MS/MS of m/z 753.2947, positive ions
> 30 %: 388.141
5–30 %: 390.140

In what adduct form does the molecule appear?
[2M+Na]+
Formula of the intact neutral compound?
C16H23N5O3S
Instrument:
Bruker timsTOF Pro 2
Which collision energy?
40 eV
CCS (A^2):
271.1
